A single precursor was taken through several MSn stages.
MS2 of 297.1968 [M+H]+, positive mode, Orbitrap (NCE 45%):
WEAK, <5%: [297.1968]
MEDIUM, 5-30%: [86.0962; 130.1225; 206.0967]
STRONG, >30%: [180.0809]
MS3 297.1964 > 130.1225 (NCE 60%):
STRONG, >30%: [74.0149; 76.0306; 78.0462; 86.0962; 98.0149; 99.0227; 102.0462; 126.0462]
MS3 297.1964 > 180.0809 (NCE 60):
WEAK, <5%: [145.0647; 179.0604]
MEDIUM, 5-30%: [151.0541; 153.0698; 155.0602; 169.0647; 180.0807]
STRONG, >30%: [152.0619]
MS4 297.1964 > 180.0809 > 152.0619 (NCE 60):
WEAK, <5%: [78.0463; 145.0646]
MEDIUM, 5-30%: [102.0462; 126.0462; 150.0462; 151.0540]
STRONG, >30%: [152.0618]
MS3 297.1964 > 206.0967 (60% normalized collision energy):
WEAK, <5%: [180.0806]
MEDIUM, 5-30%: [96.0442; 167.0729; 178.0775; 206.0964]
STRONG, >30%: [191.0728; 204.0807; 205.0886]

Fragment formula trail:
C19H25N2O+ -(C12H9N)-> C7H16NO+
C19H25N2O+ -(C6H15NO)-> C13H10N+ -(CH2N)-> C12H8+
C19H25N2O+ -(C4H13NO)-> C15H12N+
Formula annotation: C19H24N2O
SMILES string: n1(CC(O)CN(CC)CC)c2ccccc2c2ccccc21
